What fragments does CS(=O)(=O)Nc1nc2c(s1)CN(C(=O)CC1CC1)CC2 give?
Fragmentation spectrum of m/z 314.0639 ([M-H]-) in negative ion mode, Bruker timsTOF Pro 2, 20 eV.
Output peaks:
- BIG PEAKS (over 30%): 314.0641 [C12H16N3O3S2-] 202.9954 [C6H7N2O2S2-] 234.0708 [C11H12N3OS-]
- MID-SIZE PEAKS (5 to 30%): 235.0786 [C11H13N3OS-]
- SMALL PEAKS (up to 5%): 125.0177 [C5H5N2S-] 214.9957 [C7H7N2O2S2-] 152.0299 [C6H6N3S-] 78.9865 [CH3O2S-]
